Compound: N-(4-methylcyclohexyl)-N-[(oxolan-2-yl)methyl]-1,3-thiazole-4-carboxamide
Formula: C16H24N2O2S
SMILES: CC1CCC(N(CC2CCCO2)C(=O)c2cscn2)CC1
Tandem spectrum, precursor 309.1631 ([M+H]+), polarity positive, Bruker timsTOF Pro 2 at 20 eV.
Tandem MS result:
85.065; 4.3 | 129.012; 13.9 | 195.059; 7.5 | 213.070; 100.0 | 215.067; 5.4 | 309.164; 29.6
